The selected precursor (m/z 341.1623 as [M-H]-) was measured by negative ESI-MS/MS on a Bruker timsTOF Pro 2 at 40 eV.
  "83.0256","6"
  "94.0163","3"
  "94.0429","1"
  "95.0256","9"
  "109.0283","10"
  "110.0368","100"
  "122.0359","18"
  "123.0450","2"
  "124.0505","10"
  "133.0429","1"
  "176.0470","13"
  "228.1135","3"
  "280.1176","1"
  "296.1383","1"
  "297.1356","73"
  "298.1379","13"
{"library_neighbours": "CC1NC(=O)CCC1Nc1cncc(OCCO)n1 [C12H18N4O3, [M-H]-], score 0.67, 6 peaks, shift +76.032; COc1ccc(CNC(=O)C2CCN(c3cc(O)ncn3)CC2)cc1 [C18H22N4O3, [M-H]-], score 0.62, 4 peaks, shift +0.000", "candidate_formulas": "C18H22N4O3 (+1.1 ppm), C11H27FN6OS2 (+7.0 ppm), C16H21F3N4O (+8.3 ppm); 49 CHNOPSFCl formulas within 10 ppm", "formula": "C18H22N4O3", "smiles": "c1cccc(C2C(CNc3cncc(OCCO)n3)CC(=O)N2C)c1"}
